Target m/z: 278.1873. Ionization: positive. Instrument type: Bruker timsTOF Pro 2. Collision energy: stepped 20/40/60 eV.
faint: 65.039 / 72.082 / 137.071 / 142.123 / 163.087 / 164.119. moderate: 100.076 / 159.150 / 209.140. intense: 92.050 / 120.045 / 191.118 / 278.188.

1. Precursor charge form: [M+H]+
2. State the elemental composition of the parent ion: C15H24N3O2+
3. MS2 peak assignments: 191.118 C11H15N2O+, 159.150 C8H19N2O+, 120.045 C7H6NO+, 100.076 C5H10NO+, 92.050 C6H6N+
4. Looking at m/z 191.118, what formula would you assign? C11H15N2O+
5. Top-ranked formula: C15H23N3O2
6. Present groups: amide; tertiary amine; pyridine; morpholine
7. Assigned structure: CC(CCN1CCOCC1)NC(=O)Cc1cccnc1
